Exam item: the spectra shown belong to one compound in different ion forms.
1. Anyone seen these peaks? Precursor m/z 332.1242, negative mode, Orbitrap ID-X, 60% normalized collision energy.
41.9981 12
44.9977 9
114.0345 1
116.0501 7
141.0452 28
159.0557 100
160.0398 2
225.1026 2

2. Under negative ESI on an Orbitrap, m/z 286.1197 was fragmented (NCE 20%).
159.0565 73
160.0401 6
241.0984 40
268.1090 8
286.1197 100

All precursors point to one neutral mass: 287.1260 from 332.1242 as [M+HCOO]-, 287.1270 from 286.1197 as [M-H]-.
Proposed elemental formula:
C15H17N3O3
Label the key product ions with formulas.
from the [M+HCOO]- precursor, 159.0557 C9H7N2O-, 141.0452 C9H5N2-, 116.0501 C8H6N-, 41.9981 CNO-
Substance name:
4-hydroxy-1-(1H-indole-7-carbonyl)piperidine-4-carboxamide
SMILES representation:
NC(=O)C1(O)CCN(C(=O)c2cccc3cc[nH]c23)CC1
